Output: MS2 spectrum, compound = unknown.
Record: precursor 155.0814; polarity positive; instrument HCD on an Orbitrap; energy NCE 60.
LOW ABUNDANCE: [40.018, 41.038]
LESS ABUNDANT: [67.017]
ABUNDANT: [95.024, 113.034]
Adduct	[M+H]+
Formula	C7H10N2O2
Smiles	CC(C)n1nccc1C(=O)O
Name	1-isopropyl-1h-pyrazole-5-carboxylic acid
